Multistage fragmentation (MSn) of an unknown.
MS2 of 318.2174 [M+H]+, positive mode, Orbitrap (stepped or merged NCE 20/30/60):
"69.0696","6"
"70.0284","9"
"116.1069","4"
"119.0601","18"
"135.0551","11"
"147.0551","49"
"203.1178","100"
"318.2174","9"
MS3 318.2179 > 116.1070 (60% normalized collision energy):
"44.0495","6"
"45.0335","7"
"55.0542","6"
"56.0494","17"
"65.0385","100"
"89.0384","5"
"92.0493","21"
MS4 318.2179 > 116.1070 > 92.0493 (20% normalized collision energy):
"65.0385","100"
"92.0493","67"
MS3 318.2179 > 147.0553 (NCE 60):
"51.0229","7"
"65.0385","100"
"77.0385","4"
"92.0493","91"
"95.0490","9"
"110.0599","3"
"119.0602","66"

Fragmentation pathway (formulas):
C18H28N3O2+ -(C12H14N2O)-> C6H14NO+ -(H8O)-> C6H6N+
C18H28N3O2+ -(C10H21NO)-> C8H7N2O+
1. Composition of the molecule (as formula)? C18H27N3O2
2. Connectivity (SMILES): c1cccc(NC(=O)N2CCOCC(C)C2)c1N1CCCCC1
